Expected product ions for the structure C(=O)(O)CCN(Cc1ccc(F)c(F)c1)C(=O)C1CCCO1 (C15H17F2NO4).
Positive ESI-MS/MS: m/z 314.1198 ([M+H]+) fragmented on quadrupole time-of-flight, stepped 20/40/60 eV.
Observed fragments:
strong (>30%): 127.0359 [C7H5F2+]
medium (5-30%): 101.0202 170.0816 [C8H12NO3+]
weak (<5%): 71.0492 [C4H7O+] 107.0293 [C7H4F+] 168.0662 216.0836 [C10H12F2NO2+] 314.1206 [C15H18F2NO4+]
